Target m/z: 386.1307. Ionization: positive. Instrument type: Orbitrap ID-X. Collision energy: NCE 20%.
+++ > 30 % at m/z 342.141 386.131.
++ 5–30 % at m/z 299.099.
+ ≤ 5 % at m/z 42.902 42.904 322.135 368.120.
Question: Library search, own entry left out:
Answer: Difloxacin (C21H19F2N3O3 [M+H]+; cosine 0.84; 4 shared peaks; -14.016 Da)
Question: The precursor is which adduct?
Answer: [M+H]+
Question: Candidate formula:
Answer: C20H17F2N3O3
Question: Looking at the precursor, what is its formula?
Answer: C20H18F2N3O3+
Question: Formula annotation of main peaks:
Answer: 342.141 C19H18F2N3O+; 299.099 C17H13F2N2O+
Question: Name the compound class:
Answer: Phenylquinolines
Question: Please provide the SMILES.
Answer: O=C(O)c1cn(-c2ccc(F)cc2)c2cc(N3CCNCC3)c(F)cc2c1=O
Question: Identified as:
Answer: Sarafloxacin
